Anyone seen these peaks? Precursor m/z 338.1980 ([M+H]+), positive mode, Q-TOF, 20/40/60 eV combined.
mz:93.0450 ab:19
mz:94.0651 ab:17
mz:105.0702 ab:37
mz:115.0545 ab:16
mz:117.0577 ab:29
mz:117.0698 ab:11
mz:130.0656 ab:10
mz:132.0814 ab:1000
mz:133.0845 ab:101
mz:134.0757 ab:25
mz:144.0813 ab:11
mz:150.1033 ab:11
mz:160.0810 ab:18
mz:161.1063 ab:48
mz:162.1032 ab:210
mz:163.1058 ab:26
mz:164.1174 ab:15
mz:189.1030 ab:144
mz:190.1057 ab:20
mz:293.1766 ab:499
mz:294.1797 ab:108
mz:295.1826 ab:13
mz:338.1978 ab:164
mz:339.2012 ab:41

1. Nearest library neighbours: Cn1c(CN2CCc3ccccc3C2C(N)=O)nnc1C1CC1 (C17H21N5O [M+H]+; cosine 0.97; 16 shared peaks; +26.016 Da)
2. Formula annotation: C19H23N5O
3. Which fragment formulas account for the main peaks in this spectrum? 293.1766 C18H21N4+; 189.1030 C11H13N2O+; 162.1032 C9H12N3+; 161.1063 C10H13N2+; 132.0814 C9H10N+; 105.0702 C8H9+
4. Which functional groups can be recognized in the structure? amide, tertiary amine, benzene ring
5. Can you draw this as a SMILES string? NC(=O)C1c2ccccc2CCN1Cc1nnc(C2CC2)n1C1CC1
